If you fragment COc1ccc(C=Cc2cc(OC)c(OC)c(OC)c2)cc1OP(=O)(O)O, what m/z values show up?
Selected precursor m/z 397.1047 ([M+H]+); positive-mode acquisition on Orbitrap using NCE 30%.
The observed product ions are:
{121.065, 26} C8H9O+;
{211.076, 36};
{225.092, 100};
{231.042, 29} C9H12O5P+;
{239.071, 36};
{239.107, 29} C16H15O2+;
{243.102, 40};
{253.087, 74} C16H13O3+;
{257.118, 100} C16H17O3+;
{285.113, 31} C17H17O4+;
{318.030, 31} C15H11O6P+;
{350.056, 49} C16H15O7P+
